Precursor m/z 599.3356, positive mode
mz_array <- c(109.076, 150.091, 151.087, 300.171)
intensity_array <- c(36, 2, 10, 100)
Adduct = [2M+H]+
Formula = C17H21N3O2
Fragments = 300.171 C17H22N3O2+; 151.087 C8H11N2O+; 109.076 C6H9N2+
Smiles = Cc1c(CCC(=O)N2c3ccccc3OCC2C)cnn1C
Instrument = Bruker timsTOF Pro 2
Collision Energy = stepped 20/40/60 eV
Ccs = 236.7
